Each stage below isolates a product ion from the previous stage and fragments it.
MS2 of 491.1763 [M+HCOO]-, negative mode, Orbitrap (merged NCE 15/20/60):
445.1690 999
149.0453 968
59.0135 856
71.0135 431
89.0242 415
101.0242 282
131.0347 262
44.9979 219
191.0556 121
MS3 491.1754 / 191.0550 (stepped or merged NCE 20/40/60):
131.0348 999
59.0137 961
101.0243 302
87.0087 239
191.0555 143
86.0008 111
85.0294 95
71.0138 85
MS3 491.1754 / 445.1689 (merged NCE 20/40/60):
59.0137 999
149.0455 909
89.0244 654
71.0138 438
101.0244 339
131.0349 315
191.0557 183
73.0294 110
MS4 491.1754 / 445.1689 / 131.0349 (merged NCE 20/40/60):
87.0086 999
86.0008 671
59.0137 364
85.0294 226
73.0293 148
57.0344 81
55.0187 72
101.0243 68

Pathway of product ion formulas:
C21H31O13-, minus C14H20O7 gives C7H11O6-
C21H31O13-, minus CH2O2 gives C20H29O11-, minus C15H22O7 gives C5H7O4-
FORMULA: C20H30O11
CLASS: Organic oxygen compounds > Organooxygen compounds > Carbohydrates and carbohydrate conjugates
NP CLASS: Shikimates and Phenylpropanoids > Phenylethanoids (C6-C2)
SMILES: COc1ccc(CCOC2OC(COC3OCC(O)C(O)C3O)C(O)C(O)C2O)cc1
MAIN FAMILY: Crassulaceae
